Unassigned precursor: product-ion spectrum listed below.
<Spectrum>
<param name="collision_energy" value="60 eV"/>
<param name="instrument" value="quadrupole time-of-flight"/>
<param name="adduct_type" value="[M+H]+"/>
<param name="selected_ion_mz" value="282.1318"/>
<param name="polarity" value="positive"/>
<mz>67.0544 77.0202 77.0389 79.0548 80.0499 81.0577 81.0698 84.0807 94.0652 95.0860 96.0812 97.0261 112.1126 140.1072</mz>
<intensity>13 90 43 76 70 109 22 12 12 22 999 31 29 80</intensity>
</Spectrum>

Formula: C12H18F3NO3
Groups: carboxylic acid, amide, piperidine, trifluoromethyl
Smiles: CC(C(=O)N1CCCC(CCC(=O)O)C1)C(F)(F)F
